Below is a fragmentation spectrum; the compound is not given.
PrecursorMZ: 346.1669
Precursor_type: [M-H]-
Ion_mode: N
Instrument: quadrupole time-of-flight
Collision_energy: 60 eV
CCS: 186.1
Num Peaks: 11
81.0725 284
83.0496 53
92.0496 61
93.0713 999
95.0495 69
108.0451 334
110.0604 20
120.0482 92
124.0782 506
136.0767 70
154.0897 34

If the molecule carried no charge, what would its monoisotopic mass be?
347.1733
Which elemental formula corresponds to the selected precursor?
C19H24NO5-
Label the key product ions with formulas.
124.0782 C7H10NO-, 120.0482 C7H6NO-, 93.0713 C7H9-, 83.0496 C5H7O-, 81.0725 C6H9-
Q: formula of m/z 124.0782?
C7H10NO-
Loss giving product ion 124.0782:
C12H14O4
What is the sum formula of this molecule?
C19H25NO5
Ring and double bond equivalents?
8
Notes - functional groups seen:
carboxylic acid, amide, methoxy, benzene ring
Output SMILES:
COc1cccc(C(C)(CC(=O)O)NC(=O)C2CC23CCOCC3)c1
